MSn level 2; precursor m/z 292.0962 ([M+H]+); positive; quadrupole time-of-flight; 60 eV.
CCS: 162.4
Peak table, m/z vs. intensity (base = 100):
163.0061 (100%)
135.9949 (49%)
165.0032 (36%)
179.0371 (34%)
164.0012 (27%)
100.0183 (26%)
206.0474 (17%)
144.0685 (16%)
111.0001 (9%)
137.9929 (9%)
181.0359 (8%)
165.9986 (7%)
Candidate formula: C13H14ClN5O
Which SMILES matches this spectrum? NC(=O)N1CCN(c2cnc3cc(Cl)ccc3n2)CC1
Name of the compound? 4-(6-chloroquinoxalin-2-yl)piperazine-1-carboxamide
